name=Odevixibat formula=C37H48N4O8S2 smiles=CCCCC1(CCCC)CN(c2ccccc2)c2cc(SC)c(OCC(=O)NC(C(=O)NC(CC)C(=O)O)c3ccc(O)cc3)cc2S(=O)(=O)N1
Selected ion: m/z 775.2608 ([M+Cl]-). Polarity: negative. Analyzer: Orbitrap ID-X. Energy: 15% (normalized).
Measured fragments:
190.0865 [499]
234.0759 [475]
739.2823 [1000]
